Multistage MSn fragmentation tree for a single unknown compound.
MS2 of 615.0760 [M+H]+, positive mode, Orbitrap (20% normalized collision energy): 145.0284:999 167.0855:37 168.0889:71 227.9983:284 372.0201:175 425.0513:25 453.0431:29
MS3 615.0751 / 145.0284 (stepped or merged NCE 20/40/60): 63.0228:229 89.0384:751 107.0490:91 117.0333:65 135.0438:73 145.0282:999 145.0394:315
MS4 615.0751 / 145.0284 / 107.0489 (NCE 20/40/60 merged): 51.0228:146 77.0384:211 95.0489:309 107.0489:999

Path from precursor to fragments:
C29H25Cl2N2O7S+, minus C20H20Cl2N2O5S gives C9H5O2+
1. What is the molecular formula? C29H24Cl2N2O7S
2. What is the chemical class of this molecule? Organic acids and derivatives > Carboxylic acids and derivatives > Amino acids, peptides, and analogues
3. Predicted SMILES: c1ccc(S(C)(=O)=O)cc1CC(NC(=O)c1c(Cl)cc2c(c1Cl)CCN(C(=O)c1ccc3ccoc3c1)C2)C(=O)O
4. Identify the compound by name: Lifitegrast
